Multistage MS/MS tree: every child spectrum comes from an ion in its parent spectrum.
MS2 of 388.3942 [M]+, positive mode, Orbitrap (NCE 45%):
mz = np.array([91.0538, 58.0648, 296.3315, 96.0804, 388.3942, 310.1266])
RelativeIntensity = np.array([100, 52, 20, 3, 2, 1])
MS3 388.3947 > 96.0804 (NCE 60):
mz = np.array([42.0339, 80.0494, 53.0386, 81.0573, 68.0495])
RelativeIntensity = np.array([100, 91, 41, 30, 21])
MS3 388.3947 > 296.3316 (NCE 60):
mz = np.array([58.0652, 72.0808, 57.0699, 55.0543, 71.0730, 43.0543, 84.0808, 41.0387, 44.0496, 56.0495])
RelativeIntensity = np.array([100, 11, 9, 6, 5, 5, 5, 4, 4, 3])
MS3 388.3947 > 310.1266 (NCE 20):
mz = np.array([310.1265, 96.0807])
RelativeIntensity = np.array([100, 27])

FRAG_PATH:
C27H50N+ -(C7H8)-> C20H42N+
What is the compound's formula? C27H50N+. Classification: Benzenoids > Benzene and substituted derivatives > Phenylmethylamines. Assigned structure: CCCCCCCCCCCCCCCCCC[N+](C)(C)Cc1ccccc1. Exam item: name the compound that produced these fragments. N-Benzyldimethylstearyl ammonium.
